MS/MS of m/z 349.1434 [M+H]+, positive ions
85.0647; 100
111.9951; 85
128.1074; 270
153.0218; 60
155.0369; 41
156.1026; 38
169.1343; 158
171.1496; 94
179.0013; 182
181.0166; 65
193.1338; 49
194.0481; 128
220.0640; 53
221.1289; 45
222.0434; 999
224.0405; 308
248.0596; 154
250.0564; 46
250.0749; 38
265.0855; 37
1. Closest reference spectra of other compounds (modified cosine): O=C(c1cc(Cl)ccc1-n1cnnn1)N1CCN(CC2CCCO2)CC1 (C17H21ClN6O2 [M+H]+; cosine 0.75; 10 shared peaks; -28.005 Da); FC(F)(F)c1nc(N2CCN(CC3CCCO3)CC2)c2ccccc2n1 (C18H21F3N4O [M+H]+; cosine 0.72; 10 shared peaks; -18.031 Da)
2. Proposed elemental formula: C17H21ClN4O2
3. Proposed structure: O=c1cc(N2CCN(CC3CCCO3)CC2)nc2ccc(Cl)cn12
4. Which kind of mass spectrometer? Bruker timsTOF Pro 2
5. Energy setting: 40 eV
6. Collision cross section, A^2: 188.8
